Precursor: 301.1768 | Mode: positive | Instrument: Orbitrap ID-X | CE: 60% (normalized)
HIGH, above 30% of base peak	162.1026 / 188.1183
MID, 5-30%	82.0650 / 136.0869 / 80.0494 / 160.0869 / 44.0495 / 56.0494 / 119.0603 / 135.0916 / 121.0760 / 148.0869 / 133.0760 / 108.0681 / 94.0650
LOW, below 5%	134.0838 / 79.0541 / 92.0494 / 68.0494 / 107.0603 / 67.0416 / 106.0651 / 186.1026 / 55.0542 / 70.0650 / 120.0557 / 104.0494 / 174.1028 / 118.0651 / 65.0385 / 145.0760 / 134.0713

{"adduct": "[M+H]+", "formula": "C15H20N6O", "smiles": "Cc1nc(CN2CCN(c3ccc(C4CC4)nn3)CC2)no1"}
